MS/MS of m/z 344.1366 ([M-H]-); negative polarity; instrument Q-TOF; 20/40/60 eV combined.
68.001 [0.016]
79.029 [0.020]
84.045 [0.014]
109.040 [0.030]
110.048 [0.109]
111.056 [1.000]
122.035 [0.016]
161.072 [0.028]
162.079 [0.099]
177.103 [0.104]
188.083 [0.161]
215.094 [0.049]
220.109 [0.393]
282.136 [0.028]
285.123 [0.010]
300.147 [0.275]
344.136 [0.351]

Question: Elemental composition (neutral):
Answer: C16H19N5O4
Question: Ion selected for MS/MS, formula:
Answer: C16H18N5O4-
Question: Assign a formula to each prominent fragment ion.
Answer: 300.147 C15H18N5O2-, 220.109 C11H14N3O2-, 188.083 C10H10N3O-, 177.103 C10H13N2O-, 111.056 C5H7N2O-
Question: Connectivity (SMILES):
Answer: CC(C)c1nc(C2(NC(=O)c3cnc(C(=O)O)cn3)CCCC2)no1
